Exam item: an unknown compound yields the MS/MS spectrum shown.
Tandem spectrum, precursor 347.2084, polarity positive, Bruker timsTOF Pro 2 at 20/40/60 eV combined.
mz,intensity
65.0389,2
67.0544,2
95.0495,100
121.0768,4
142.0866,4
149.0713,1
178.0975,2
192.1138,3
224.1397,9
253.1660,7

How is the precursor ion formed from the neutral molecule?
[M+H]+
Which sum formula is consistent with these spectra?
C18H26N4O3
Structure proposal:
COCCN1C(=O)CC(CNCc2occc2C)C1c1cnn(C)c1
